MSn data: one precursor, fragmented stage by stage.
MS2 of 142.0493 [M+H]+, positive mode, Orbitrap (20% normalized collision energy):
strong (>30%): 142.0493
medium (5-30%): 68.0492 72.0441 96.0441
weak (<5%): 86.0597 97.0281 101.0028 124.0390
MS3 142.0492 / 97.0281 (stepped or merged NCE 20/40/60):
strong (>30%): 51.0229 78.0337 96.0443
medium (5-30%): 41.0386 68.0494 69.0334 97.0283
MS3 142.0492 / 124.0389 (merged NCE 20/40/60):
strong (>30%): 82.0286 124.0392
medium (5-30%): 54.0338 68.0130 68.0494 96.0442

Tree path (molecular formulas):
C6H8NO3+, minus CH3NO gives C5H5O2+
C6H8NO3+, minus H2O gives C6H6NO2+
1. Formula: C6H7NO3
2. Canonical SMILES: O=C(O)CCc1cnco1
